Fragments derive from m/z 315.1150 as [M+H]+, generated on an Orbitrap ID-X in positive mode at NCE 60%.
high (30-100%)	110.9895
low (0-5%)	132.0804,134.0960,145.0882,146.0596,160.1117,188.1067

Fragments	188.1067 C12H14NO+, 160.1117 C11H14N+, 146.0596 C9H8NO+, 145.0882 C10H11N+, 134.0960 C9H12N+, 132.0804 C9H10N+, 110.9895 C5H3OS+
Formula	C17H18N2O2S
Smiles	Cc1cc(C)cc(N2CCC(NC(=O)c3cccs3)C2=O)c1
